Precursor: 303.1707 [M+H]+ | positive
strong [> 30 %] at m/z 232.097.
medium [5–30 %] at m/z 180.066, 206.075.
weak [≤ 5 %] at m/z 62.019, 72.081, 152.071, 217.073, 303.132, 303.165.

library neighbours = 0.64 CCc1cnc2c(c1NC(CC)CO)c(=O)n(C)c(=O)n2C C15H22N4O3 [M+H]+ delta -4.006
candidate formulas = C9H24ClFN6O2 (+0.3 ppm), C8H24FN6O3P (+0.9 ppm), C17H22N2O3 (+1.3 ppm), C16H27ClO3 (-4.8 ppm); 13 CHNOPSFCl formulas within 5 ppm
formula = C17H22N2O3
fragments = 232.097 C13H14NO3+; 217.073 C12H11NO3+
name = 5,8-dimethoxy-2-methyl-3-(1-pyrrolidinylmethyl)-4-quinolinol
smiles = COc1ccc(OC)c2c(=O)c(CN3CCCC3)c(C)[nH]c12
instrument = Orbitrap ID-X
collision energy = NCE 30
